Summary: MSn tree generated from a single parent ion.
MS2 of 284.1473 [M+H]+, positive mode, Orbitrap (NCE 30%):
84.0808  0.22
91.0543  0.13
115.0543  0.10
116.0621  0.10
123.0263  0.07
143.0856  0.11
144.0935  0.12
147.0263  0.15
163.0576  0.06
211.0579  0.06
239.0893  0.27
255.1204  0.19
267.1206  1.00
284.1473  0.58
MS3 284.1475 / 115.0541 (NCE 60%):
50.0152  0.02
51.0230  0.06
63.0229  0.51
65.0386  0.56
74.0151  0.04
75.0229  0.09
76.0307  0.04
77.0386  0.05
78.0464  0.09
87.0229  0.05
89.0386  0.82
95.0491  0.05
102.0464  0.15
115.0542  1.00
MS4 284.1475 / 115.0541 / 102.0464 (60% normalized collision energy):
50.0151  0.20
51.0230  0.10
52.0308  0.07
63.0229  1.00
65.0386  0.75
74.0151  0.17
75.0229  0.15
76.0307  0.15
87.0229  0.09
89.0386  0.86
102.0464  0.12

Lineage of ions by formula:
C18H22NS+, minus C9H15NS gives C9H7+, minus CH gives C8H6+
formula: C18H21NS
class: Phenylpiperidines
smiles: Cc1ccc(Sc2ccccc2C2CCNCC2)cc1
name: Tedatioxetine
